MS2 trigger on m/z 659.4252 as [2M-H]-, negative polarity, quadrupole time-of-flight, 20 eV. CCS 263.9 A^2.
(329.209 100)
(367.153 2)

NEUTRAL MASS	330.2168
FORMULA	C17H26N6O
